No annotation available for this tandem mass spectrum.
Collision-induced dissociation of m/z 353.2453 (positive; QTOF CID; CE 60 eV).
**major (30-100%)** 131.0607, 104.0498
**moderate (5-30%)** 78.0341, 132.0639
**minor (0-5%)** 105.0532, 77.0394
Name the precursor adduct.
[M+H]+
Exact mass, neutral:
352.2375
Precursor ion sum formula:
C20H29N6+
Which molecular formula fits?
C20H28N6
Elucidated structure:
CN(Cc1cnn2ccccc12)CC1CCCN(C)C1c1cnn(C)c1
